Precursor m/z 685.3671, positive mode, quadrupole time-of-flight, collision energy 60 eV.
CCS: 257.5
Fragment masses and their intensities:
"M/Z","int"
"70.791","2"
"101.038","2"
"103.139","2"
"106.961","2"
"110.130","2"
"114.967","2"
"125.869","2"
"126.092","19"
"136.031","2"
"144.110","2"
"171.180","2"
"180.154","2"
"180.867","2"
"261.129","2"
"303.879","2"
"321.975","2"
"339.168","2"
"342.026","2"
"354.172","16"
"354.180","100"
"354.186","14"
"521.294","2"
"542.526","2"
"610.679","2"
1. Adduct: [2M+Na]+
2. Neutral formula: C18H25N3O3
3. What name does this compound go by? 2-{4-[2-(2,3-dihydro-1H-inden-5-yloxy)acetyl]-1,4-diazepan-1-yl}acetamide
4. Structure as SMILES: NC(=O)CN1CCCN(C(=O)COc2ccc3c(c2)CCC3)CC1
